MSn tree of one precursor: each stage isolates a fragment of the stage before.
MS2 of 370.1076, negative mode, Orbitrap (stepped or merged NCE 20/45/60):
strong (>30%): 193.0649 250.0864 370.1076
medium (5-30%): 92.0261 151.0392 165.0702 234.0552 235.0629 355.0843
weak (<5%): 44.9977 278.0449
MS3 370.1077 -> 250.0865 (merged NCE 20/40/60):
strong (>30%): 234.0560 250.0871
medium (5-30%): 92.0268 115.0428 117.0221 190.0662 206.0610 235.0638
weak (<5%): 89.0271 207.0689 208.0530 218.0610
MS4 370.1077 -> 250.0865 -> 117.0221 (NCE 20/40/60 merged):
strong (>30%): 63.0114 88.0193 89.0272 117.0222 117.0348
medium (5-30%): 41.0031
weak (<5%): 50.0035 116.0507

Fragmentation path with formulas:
C23H16NO4- -(C7H4O2)-> C16H12NO2- -(C9H9O)-> C7H3NO-
Which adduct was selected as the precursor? [M-H]-
Empirical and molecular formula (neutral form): C23H17NO4
Likely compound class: Isoflavonoids
Which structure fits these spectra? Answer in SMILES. c1(=O)c(-c2ccccc2)c(NC(=O)c2cccc(OC)c2)oc2ccccc12
